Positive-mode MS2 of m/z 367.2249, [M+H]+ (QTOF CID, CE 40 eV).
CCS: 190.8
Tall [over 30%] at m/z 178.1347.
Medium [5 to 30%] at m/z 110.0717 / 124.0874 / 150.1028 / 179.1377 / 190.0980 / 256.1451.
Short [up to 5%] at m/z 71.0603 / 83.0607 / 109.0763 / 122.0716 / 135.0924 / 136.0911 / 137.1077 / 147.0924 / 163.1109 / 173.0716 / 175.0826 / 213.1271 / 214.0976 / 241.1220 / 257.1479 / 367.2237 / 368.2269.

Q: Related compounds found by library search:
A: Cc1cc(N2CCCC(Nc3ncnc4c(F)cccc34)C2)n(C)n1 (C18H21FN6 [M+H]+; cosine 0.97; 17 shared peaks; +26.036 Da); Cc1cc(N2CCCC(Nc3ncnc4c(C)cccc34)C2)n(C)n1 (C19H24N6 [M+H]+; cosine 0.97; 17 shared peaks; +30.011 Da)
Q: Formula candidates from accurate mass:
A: C20H26N6O (+2.2 ppm), C15H32FN4O3P (-5.4 ppm), C17H36ClN2O2P (-7.3 ppm), C22H35ClS (+7.7 ppm), C20H31FN2OS (+9.6 ppm); 36 CHNOPSFCl formulas within 10 ppm
Q: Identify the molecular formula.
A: C20H26N6O
Q: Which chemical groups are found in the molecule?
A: methoxy, benzene ring, piperidine, pyrazole, pyrimidine
Q: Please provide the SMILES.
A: COc1ccc2nc(C)nc(NC3CCCN(c4cc(C)nn4C)C3)c2c1
Q: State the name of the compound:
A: N-[1-(1,3-dimethyl-1H-pyrazol-5-yl)piperidin-3-yl]-6-methoxy-2-methylquinazolin-4-amine
